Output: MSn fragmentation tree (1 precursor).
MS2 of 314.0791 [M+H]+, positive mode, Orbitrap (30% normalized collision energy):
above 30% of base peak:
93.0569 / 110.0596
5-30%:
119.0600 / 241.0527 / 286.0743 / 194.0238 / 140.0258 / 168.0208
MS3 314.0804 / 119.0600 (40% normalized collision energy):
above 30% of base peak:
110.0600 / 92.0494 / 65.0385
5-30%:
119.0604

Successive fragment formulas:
C15H13ClN5O+, minus C8H6ClN3O gives C7H7N2+
Formula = C15H12ClN5O
Smiles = c1(Cl)cccc(-n2cc(C(=O)NCc3ccccn3)nn2)c1
